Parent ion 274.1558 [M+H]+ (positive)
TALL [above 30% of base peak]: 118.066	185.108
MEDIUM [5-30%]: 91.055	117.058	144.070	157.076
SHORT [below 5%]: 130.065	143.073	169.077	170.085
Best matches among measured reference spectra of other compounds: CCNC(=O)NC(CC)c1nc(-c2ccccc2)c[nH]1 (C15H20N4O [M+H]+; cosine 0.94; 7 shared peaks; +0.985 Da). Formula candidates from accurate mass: C7H21ClFN7O (+1.9 ppm), C15H19N3O2 (+2.9 ppm), C14H24ClNO2 (-3.8 ppm), C10H20ClN7 (+6.0 ppm), C10H19F4N3O (+7.7 ppm); 13 CHNOPSFCl formulas within 10 ppm. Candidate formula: C15H19N3O2. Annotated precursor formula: C15H20N3O2+. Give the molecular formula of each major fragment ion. 185.108 C12H13N2+; 157.076 C10H9N2+; 144.070 C9H8N2+. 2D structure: CCC(NC(=O)COC)c1nc(-c2ccccc2)c[nH]1. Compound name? 2-methoxy-N-[1-(4-phenyl-1H-imidazol-2-yl)propyl]acetamide. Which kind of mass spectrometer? Bruker timsTOF Pro 2. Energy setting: 40 eV. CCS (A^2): 168.0.
